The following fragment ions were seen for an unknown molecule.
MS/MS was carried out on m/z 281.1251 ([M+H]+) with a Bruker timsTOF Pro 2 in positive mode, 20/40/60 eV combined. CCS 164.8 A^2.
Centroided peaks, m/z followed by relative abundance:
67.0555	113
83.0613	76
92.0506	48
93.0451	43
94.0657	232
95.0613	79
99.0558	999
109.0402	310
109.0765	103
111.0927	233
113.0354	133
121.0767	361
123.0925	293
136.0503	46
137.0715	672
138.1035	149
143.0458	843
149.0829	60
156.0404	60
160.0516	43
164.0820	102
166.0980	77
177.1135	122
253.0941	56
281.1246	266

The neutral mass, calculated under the [M+H]+ assumption, is 281.1251 - 1.0073 = 280.1178 Da.
Of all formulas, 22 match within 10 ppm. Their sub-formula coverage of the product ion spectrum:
C12H16N4O4 +2.4 ppm, 97%
C10H18F2N4OS +3.2 ppm, 88%
C10H13FN8O -6.5 ppm, 77%
C12H16F4N2O -7.3 ppm, 71%
m/z 113.0354 unexplained by C10H18F2N4OS; explained by C12H16N4O4 as C4H5N2O2+.
Looks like C12H16N4O4 is the answer: fragments fit, +2.4 ppm, RDBE 7.
Identify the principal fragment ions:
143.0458 C5H7N2O3+, loss of C7H10N2O
137.0715 C7H9N2O+, loss of C5H8N2O3
123.0925 C7H11N2+, loss of C5H6N2O4
121.0767 C7H9N2+, loss of C5H8N2O4
111.0927 C6H11N2+, loss of C6H6N2O4
109.0402 C5H5N2O+, loss of C7H12N2O3
99.0558 C4H7N2O+, loss of C8H10N2O3
The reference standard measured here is 3-[(3-cyclopentyl-1,2,4-oxadiazol-5-yl)methyl]-5-(methoxymethyl)-2,3-dihydro-1,3,4-oxadiazol-2-one, C12H16N4O4, n1c(C2CCCC2)noc1Cn1nc(COC)oc1=O.
